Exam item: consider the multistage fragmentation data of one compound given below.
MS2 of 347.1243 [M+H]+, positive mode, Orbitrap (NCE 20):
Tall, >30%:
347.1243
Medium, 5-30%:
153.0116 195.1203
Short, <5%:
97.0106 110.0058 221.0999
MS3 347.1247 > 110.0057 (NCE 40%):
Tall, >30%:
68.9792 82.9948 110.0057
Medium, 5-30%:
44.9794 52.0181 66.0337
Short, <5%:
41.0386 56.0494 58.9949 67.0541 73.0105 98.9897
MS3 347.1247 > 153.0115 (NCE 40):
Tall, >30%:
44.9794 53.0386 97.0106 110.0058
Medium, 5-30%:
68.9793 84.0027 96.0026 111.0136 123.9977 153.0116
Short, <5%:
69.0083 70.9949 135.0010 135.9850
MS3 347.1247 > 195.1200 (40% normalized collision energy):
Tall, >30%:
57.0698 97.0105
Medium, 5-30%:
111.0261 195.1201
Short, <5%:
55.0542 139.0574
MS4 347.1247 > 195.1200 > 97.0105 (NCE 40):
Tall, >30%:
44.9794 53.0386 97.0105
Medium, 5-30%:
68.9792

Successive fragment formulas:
C18H23N2OS2+ -(C13H19NOS)-> C5H4NS+
C18H23N2OS2+ -(C12H18S)-> C6H5N2OS+
C18H23N2OS2+ -(C6H4N2OS)-> C12H19S+ -(C7H14)-> C5H5S+
1. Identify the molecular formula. C18H22N2OS2
2. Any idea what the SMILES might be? CC(C)(C)C1CCc2c(C(=O)NN=Cc3cccs3)csc2C1
